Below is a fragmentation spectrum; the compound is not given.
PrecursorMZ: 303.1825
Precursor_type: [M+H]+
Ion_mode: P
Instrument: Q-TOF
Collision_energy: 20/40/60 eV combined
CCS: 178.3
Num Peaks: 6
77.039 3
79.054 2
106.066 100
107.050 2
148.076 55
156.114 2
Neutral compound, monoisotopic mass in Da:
302.1743
Report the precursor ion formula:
C16H23N4O2+
Key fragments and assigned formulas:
148.076 C9H10NO+; 106.066 C7H8N+; 77.039 C6H5+
Q: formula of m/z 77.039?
C6H5+
Which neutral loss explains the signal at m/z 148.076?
C7H13N3O
What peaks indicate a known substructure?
77.039 = phenyl
Which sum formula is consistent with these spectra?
C16H22N4O2
Count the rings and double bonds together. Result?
8
Functional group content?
amide; benzene ring
Putative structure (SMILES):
c1(NC(C)=O)ccc(CNc2nnc(CC(C)(C)C)o2)cc1
